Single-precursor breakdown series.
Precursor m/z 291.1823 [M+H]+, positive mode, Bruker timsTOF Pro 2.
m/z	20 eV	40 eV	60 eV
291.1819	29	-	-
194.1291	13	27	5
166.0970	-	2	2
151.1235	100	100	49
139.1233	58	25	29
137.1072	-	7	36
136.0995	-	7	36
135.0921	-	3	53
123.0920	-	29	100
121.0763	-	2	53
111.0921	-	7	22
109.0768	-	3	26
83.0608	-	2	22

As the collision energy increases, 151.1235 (C9H15N2+) gives way to 123.0920 (C7H11N2+) as the dominant ion.
fragments: 194.1291 C10H16N3O+, 151.1235 C9H15N2+, 139.1233 C8H15N2+, 137.1072 C8H13N2+, 136.0995 C8H12N2+, 135.0921 C8H11N2+, 123.0920 C7H11N2+, 121.0763 C7H9N2+
formula: C15H22N4O2
smiles: CCc1nn(C)c(CC)c1CNC(=O)NCc1ccco1
